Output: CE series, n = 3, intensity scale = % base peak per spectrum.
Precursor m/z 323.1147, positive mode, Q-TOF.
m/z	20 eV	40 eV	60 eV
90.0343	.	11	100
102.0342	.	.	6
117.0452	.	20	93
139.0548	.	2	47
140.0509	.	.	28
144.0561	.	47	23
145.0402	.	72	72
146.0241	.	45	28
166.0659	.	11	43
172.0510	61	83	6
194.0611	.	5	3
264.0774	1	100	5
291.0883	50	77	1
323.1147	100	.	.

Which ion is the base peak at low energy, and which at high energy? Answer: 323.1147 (C17H15N4O3+) and 90.0343 (C6H4N+), respectively.
{"adduct": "[M+H]+", "fragments": "291.0883 C16H11N4O2+; 172.0510 C9H6N3O+; 166.0659 C12H8N+; 146.0241 C8H4NO2+; 144.0561 C8H6N3+; 90.0343 C6H4N+", "formula": "C17H14N4O3", "smiles": "O=C(Nc1ccccc1C(=O)OC)c1cccc(-n2cncn2)c1"}
